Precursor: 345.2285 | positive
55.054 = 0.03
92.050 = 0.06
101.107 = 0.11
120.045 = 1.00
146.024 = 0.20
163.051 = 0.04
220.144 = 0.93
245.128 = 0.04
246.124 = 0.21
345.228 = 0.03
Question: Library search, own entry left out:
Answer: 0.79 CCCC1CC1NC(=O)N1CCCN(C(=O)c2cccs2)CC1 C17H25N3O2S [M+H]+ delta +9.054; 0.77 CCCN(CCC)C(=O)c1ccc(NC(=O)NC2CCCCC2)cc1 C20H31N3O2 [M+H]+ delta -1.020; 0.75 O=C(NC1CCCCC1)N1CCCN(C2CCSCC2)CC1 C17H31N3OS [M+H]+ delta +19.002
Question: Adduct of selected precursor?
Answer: [M+H]+
Question: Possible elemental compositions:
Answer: C19H28N4O2 (0.0 ppm), C16H32ClF3N2 (+1.8 ppm), C12H25FN10O (+4.5 ppm); 14 CHNOPSFCl formulas within 5 ppm
Question: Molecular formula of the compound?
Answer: C19H28N4O2
Question: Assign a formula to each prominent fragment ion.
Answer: 246.124 C13H16N3O2+; 220.144 C12H18N3O+; 146.024 C8H4NO2+; 120.045 C7H6NO+; 101.107 C5H13N2+
Question: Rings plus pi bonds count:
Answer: 8
Question: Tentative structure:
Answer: CN1CCN(C(=O)c2ccccc2NC(=O)NC2CCCCC2)CC1
Question: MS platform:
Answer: Orbitrap ID-X
Question: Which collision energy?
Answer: stepped or merged NCE 15/20/30/60
